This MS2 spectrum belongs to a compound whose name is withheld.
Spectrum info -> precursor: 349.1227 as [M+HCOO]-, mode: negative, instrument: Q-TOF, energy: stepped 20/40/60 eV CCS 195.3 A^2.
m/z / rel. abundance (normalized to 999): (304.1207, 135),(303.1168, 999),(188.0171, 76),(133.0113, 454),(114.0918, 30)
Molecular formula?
C16H20N2O2S
Propose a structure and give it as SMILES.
C(NC(=O)N1CCCC(C)(O)C1)c1cc2ccccc2s1
